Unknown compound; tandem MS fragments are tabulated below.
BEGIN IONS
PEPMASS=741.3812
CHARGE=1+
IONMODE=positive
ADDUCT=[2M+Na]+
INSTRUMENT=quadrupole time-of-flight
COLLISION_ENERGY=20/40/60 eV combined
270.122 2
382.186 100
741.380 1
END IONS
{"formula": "C18H25N5O3", "groups": "amide, pyrazole", "smiles": "CCn1cc(OC2CCCC2NC(=O)c2nn3c(c2C)OCCC3)cn1"}
